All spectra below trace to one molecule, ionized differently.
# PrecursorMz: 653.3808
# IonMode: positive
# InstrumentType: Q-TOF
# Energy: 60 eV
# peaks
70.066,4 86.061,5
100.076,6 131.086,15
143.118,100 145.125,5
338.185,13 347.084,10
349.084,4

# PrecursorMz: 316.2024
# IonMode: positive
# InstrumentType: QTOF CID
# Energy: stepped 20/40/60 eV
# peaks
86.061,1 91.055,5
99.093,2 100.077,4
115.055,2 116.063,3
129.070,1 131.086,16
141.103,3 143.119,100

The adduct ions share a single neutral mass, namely 315.1958 from 653.3808 as [2M+Na]+; 315.1951 from 316.2024 as [M+H]+.
formula: C18H25N3O2
fragments: from the [2M+Na]+ precursor, 338.185 C18H25N3NaO2+, 143.118 C7H15N2O+, 131.086 C10H11+, 100.076 C5H10NO+, 86.061 C4H8NO+
smiles: O=C(NCc1ccc(C2CC2)cc1)N1CCN2CCOCC2C1
